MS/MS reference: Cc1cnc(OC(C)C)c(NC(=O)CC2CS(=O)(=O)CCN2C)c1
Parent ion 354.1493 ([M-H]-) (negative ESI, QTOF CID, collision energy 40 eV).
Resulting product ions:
| m/z | rel. int. | ion |
|---|---|---|
| 63.963 | 56 | O2S- |
| 64.971 | 16 | HO2S- |
| 78.985 | 48 | CH3O2S- |
| 103.994 | 25 |  |
| 105.001 | 14 | C3H5O2S- |
| 119.018 | 80 | C4H7O2S- |
| 122.048 | 100 |  |
| 123.055 | 87 | C6H7N2O- |
| 131.017 | 15 | C5H7O2S- |
| 162.059 | 63 | C6H12NO2S- |
| 165.104 | 25 | C9H13N2O- |
| 165.111 | 9 |  |
